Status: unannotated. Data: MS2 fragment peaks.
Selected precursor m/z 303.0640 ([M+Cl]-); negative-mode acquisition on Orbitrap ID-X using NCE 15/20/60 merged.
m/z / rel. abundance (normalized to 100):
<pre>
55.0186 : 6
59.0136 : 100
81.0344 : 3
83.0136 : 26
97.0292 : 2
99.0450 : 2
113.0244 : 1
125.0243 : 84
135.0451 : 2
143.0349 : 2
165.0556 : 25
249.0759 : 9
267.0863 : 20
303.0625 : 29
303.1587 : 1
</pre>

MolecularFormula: C13H16O6
Identity: (4R,5S)-4-hydroxy-5-[(1S,2R,3R)-1,2,3-trihydroxy-3-phenylpropyl]oxolan-2-one
Best-matching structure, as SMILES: c1ccccc1C(O)C(O)C(O)C1OC(=O)CC1O
